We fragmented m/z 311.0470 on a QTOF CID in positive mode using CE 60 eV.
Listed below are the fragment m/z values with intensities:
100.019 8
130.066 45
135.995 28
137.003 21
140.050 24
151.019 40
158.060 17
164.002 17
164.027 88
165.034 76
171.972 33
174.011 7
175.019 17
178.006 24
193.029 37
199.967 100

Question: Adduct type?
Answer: [M+H]+
Question: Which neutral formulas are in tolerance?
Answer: C9H4F6N6 (-1.4 ppm), C13H12Cl2N4O (+2.9 ppm), C6H13F3N4O3S2 (+5.2 ppm), C11H13F3N2OS2 (-7.8 ppm), C16H10ClF3O (+8.1 ppm); 81 CHNOPSFCl formulas within 10 ppm
Question: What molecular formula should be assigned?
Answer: C13H12Cl2N4O
Question: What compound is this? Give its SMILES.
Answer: Cn1nncc1C(=O)N1CCCc2cc(Cl)cc(Cl)c21
